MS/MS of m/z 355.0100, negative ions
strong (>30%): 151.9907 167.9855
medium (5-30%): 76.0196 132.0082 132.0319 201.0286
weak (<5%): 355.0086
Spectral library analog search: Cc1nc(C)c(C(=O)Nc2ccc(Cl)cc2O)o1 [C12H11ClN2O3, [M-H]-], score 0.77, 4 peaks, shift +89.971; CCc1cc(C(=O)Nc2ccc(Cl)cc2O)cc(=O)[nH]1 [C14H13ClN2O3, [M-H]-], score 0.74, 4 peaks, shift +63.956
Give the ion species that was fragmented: [M-H]-
Formulas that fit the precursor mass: C15H8ClF3N2O3 (-0.8 ppm), C18H12O4S2 (-1.2 ppm), C11H9F5N4S2 (-4.5 ppm), C8H11ClF2N8S2 (-9.0 ppm); 167 CHNOPSFCl formulas within 10 ppm
What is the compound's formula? C15H8ClF3N2O3
Fragmentation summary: 201.0286 C8H4F3N2O-, 132.0319 C7H4N2O-
Which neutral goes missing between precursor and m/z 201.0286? C7H3ClO2
Annotated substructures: phenol; benzene ring; trifluoromethyl; aryl chloride
Annotated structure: c1(Cl)cccc(-c2nc(-c3ccccc3OC(F)(F)F)no2)c1O
Instrument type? Bruker timsTOF Pro 2
Energy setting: 40 eV
CCS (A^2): 175.0
